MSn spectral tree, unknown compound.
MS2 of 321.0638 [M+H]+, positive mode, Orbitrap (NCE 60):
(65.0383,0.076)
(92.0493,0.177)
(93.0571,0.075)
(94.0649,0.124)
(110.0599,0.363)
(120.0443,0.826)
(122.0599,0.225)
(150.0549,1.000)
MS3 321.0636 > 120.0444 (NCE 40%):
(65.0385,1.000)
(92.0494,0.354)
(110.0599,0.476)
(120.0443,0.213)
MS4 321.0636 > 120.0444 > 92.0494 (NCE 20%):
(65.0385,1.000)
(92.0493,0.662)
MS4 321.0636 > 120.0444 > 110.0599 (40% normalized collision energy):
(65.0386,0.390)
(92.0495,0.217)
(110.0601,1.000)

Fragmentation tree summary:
C15H14ClN2O4+ -(C8H8ClNO3)-> C7H6NO+ -(CO)-> C6H6N+
Question: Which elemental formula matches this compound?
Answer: C15H13ClN2O4
Question: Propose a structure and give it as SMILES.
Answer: COC(=O)c1cccnc1COc1ccc(Cl)cc1C(N)=O
